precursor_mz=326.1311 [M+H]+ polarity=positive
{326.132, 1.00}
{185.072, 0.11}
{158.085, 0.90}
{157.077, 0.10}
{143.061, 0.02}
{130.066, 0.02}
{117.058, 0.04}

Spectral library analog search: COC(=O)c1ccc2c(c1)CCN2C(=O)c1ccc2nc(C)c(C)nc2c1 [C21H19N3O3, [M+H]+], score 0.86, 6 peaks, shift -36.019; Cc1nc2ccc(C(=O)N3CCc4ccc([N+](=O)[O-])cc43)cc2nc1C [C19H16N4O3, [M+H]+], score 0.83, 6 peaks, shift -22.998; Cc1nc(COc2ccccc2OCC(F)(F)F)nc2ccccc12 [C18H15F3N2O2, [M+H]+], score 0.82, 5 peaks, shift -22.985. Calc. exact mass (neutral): 325.1227. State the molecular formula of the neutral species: C18H16FN3O2. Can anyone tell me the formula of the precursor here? C18H17FN3O2+. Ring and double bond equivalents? 12. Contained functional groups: amide, methoxy, benzene ring, aryl fluoride. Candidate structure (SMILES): c1(NC(=O)c2ccc3nc(C)c(C)nc3c2)ccc(OC)c(F)c1. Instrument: Bruker timsTOF Pro 2. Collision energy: stepped 20/40/60 eV.
